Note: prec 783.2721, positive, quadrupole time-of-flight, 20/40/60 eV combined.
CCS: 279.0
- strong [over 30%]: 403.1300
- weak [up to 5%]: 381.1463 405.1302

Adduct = [2M+Na]+
Neutral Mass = 380.1406
Formula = C18H24N2O5S
Fragments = 403.1300 C18H24N2NaO5S+
